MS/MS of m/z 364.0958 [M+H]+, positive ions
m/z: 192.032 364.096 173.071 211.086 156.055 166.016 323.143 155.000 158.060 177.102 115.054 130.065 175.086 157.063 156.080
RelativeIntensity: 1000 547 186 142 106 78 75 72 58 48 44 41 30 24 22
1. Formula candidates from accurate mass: C19H14ClN5O (-0.5 ppm), C14H19FNO7P (+0.6 ppm), C12H21F3NO4PS (+1.2 ppm), C11H18ClN7O3S (+1.3 ppm); 53 CHNOPSFCl formulas within 5 ppm
2. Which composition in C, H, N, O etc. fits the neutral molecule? C19H14ClN5O
3. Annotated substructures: nitrile; benzene ring; pyridine; aryl chloride
4. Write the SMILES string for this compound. n1cc(C#N)cc(Cl)c1N1CC(n2nc(-c3ccccc3)ccc2=O)C1
5. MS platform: Orbitrap ID-X
6. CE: merged NCE 20/30/60
